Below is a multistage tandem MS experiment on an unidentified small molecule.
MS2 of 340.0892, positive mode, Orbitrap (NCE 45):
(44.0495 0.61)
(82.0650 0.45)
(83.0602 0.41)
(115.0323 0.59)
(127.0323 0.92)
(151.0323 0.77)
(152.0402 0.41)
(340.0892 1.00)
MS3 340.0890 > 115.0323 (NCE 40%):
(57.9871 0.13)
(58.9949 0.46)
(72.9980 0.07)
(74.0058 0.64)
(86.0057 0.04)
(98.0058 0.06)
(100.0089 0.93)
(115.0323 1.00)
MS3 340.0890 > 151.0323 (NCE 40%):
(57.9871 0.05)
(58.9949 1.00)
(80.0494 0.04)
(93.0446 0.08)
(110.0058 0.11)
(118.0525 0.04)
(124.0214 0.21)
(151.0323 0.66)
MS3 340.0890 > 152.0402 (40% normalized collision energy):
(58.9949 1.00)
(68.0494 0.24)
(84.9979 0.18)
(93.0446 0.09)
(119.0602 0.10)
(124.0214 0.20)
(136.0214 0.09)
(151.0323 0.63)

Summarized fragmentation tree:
C13H18N5O2S2+ -(C9H11N3O2S)-> C4H7N2S+
C13H18N5O2S2+ -(C6H11N3O2S)-> C7H7N2S+
C13H18N5O2S2+ -(C6H10N3O2S)-> C7H8N2S+
1. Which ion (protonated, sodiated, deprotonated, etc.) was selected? [M+H]+
2. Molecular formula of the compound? C13H17N5O2S2
3. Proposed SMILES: Cn1ccnc1S(=O)(=O)N1CC2CN(c3nccs3)CC2C1
